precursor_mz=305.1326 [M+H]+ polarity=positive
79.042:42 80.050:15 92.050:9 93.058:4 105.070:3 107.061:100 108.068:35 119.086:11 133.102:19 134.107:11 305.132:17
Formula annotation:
C16H20N2O2S
Annotated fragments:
108.068 C6H8N2+, 107.061 C6H7N2+, 79.042 C5H5N+
Loss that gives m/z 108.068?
C10H13O2S
Write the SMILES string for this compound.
Cc1cc(S(=O)(=O)NCc2cccnc2)c(C)c(C)c1C
Instrument:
Bruker timsTOF Pro 2
Collision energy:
40 eV
CCS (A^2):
177.7
